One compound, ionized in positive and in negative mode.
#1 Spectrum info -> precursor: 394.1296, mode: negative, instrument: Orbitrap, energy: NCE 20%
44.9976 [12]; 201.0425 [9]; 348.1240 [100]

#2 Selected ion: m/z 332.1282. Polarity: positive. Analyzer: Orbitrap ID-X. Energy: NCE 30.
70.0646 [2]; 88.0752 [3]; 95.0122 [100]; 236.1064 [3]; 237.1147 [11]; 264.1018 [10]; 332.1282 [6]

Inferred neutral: 349.1314 from 394.1296 as [M+HCOO]-; 349.1315 from 332.1282 as [M+H-H2O]+
1. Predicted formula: C21H19NO4
2. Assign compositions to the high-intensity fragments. from the [M+H-H2O]+ precursor, 264.1018 C17H14NO2+, 237.1147 C16H15NO+, 95.0122 C5H3O2+
3. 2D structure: c1ccc(C(=O)Nc2cccc(OC(C)C(=O)c3ccc(C)cc3)c2)o1
